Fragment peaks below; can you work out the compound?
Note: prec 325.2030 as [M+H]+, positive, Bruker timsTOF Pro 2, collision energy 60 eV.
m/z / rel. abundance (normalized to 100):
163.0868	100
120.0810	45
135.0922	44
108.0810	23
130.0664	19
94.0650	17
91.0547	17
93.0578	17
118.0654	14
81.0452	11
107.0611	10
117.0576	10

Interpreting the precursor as [M+H]+ gives M = 325.2030 - 1.0073, i.e. 324.1957 Da.
Elemental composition C19H24N4O (+2.2 ppm, RDBE 10), picked from 24 formulas within 10 ppm.
With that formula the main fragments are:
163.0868 C9H11N2O+, loss of C10H14N2
135.0922 C8H11N2+, loss of C11H14N2O
130.0664 C9H8N+, loss of C10H17N3O
120.0810 C8H10N+, loss of C11H15N3O
118.0654 C8H8N+, loss of C11H17N3O
108.0810 C7H10N+, loss of C12H15N3O
94.0650 C6H8N+, loss of C13H17N3O
93.0578 C6H7N+, loss of C13H18N3O
91.0547 C7H7+, loss of C12H18N4O
Match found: C19H24N4O / O=C(c1n[nH]c2c1CCCCC2)N1CCCC(c2ccncc2)C1
Stereochemistry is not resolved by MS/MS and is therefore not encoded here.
